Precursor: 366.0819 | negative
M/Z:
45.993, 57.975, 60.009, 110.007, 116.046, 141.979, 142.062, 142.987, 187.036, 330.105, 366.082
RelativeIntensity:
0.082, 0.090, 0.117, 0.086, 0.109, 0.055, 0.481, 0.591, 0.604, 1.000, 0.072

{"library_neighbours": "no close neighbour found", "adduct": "[M+Cl]-", "neutral_mass": "331.1137", "formula": "C12H21N5O2S2", "fragments": "330.105 C12H20N5O2S2-; 187.036 C7H11N2S2-; 142.987 C5H5NS2-", "neutral_losses": "ClH (hydrogen chloride) to 330.105", "rdbe": "5", "class": "Azoles / Thiazoles", "name": "Axid Ar", "smiles": "CNC(=C[N+](=O)[O-])NCCSCc1csc(CN(C)C)n1", "instrument": "Orbitrap ID-X, MSn scans merged into one pseudo-MS2", "collision_energy": "NCE 15/20/40/60 merged"}
